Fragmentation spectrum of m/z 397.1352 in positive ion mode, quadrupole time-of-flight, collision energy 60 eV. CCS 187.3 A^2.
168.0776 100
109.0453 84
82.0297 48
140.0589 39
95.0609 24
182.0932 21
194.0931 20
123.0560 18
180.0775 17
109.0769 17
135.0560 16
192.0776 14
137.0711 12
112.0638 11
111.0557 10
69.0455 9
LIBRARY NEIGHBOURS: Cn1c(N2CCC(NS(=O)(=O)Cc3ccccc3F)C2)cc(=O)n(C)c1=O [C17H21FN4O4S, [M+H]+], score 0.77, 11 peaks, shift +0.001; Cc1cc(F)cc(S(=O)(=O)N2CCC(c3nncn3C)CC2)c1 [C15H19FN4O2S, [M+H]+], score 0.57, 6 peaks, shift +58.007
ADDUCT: [M+H]+
FORMULA: C17H21FN4O4S
GROUPS: sulfonamide, benzene ring, pyrrolidine, pyrimidine, aryl fluoride
SMILES: Cc1ccc(F)cc1S(=O)(=O)NC1CCN(c2cc(=O)n(C)c(=O)n2C)C1
